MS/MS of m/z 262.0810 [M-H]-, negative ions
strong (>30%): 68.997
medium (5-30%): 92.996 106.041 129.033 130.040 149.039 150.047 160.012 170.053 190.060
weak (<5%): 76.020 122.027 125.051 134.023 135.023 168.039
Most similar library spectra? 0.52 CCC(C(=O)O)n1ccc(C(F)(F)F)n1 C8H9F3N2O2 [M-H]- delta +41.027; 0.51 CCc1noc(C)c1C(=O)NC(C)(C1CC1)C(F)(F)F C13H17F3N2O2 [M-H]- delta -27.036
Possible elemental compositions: C10H12F3N3O2 (+0.4 ppm), C15H15ClFN (+2.2 ppm), C12H16ClF2NO (-2.2 ppm), C5H13ClF3N7 (+3.7 ppm), C7H13F4N3O3 (-3.9 ppm); 18 CHNOPSFCl formulas within 10 ppm
Empirical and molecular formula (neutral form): C10H12F3N3O2
Which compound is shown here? 3-{methyl[4-methyl-6-(trifluoromethyl)pyrimidin-2-yl]amino}propanoic acid
Which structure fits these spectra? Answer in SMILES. C(F)(F)(F)c1cc(C)nc(N(C)CCC(=O)O)n1
Which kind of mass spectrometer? Bruker timsTOF Pro 2
Collision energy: 60 eV
Collision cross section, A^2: 163.2
